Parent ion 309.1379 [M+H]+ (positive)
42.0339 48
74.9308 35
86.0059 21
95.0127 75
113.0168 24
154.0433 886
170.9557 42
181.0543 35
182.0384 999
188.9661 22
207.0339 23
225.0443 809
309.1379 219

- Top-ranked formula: C14H20N4O2S
- Predicted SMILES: CCCCCCn1c(=O)c2c(nc3n2CCS3)n(C)c1=O
- Instrument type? Orbitrap ID-X
- CE: NCE 45
